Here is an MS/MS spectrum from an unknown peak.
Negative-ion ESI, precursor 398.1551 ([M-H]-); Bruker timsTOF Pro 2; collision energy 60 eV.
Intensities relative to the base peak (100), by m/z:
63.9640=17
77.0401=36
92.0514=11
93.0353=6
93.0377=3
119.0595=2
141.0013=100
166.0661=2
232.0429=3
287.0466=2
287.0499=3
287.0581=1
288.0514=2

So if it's [M-H]-, the molecule itself is 398.1551 + 1.0073 = 399.1624 Da.
Formula: C21H25N3O3S, +1.8 ppm, RDBE 11 (one of 107 candidates at 10 ppm).
Fragment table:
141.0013 C6H5O2S-, loss of C15H19N3O
93.0353 C6H5O-, loss of C15H19N3O2S
92.0514 C6H6N-, loss of C15H18N2O3S
77.0401 C6H5-, loss of C15H19N3O3S
63.9640 O2S-, loss of C21H24N3O
Assign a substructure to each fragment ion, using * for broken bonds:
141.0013 *S(=O)(=O)c1ccccc1
92.0514 *Nc1ccccc1*
77.0401 *c1ccccc1
Assigned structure O=C(NCc1ccccc1NS(=O)(=O)c1ccccc1)N1CC(CC2CC2)C1; molecular formula C21H25N3O3S.
